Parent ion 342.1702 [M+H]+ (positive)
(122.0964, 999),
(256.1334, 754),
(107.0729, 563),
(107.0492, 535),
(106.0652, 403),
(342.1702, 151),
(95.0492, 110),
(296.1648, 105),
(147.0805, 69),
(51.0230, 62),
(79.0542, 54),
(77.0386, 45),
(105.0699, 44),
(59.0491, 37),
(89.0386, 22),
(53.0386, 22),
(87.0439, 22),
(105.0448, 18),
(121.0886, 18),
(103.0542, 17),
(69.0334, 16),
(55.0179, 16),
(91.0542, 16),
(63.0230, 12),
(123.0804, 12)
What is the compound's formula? C20H23NO4
Precursor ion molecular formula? C20H24NO4+
Rings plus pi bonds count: 10
How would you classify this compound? Benzene and substituted derivatives / Phenoxyacetic acid derivatives
Present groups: carboxylic acid; amide; benzene ring
What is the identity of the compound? Efaproxiral
Candidate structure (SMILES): Cc1cc(C)cc(NC(=O)Cc2ccc(OC(C)(C)C(=O)O)cc2)c1
MS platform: Orbitrap ID-X, MSn scans merged into one pseudo-MS2
Which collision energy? stepped or merged NCE 20/30/40/60
